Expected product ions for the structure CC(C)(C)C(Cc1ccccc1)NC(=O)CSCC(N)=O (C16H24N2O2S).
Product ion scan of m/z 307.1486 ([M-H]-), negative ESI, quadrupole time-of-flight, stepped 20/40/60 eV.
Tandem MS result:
strong (>30%): 273.161 248.112 [C14H18NOS-]
medium (5-30%): 87.986 [C2H2NOS-] 307.148 [C16H23N2O2S-] 157.057 [C7H11NOS-] 113.035 156.048 [C7H10NOS-] 72.975 [C2HOS-]
weak (<5%): 158.065 [C7H12NOS-] 147.023 [C4H7N2O2S-] 91.056 [C7H7-] 192.049 [C10H10NOS-]
Collision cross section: 174.2
